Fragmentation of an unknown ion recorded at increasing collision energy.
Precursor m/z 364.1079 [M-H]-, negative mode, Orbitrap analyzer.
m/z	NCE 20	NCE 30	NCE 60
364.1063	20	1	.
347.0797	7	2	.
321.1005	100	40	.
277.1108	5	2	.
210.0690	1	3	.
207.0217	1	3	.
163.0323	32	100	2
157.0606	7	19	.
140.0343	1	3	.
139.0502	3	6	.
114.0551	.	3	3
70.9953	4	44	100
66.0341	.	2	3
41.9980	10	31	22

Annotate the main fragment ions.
321.1005 C14H17N4O3S-; 41.9980 CNO-
Which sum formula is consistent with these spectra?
C15H19N5O4S
Structural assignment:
Cc1nc(-n2cccc2)sc1C(=O)NC(CCCNC(N)=O)C(=O)O
Common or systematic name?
EiM08-09953
